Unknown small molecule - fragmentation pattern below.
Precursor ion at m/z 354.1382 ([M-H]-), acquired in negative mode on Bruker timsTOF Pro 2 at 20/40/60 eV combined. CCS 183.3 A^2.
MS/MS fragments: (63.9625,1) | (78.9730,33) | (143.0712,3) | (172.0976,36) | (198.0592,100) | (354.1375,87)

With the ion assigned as [M-H]-, the free molecule has mass 354.1382 + 1.0073 = 355.1455.
formula_candidates=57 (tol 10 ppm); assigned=C17H25NO5S; error=+0.4 ppm; rdbe=6
Observed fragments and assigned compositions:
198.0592 C9H12NO2S-, loss of C8H12O3
172.0976 C8H14NO3-, loss of C9H10O2S
143.0712 C7H11O3-, loss of C10H13NO2S
78.9730 HNO2S-, loss of C17H23O3
Substructures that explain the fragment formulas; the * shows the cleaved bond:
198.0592 *NS(=O)(=O)Cc1ccc(C)c(C)c1
172.0976 *NCC(C(=O)O)C1CCOCC1
143.0712 *C(C(=O)O)C1CCOCC1
78.9730 *NS(*)(=O)=O
Taken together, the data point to Cc1ccc(CS(=O)(=O)NCC(C(=O)O)C2CCOCC2)cc1C (C17H25NO5S).
